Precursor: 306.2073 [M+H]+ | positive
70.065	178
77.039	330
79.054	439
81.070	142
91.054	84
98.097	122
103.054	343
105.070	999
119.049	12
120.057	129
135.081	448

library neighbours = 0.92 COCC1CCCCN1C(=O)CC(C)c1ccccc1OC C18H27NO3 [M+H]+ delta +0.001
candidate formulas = C15H28FNO4 (-0.7 ppm), C18H27NO3 (+3.0 ppm), C16H29F2NS (+3.8 ppm), C16H24FN5 (-5.1 ppm), C11H24FN7O2 (+8.1 ppm); 10 CHNOPSFCl formulas within 10 ppm
formula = C18H27NO3
fragments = 135.081 C9H11O+, 105.070 C8H9+, 79.054 C6H7+
diagnostic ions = 91.054 = benzyl/tropylium; 77.039 = phenyl
rdbe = 6
groups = amide; methoxy; benzene ring
smiles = COc1ccccc1C(C)CC(=O)NC(C)C1(OC)CCC1
instrument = Bruker timsTOF Pro 2
collision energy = 60 eV
ccs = 170.0
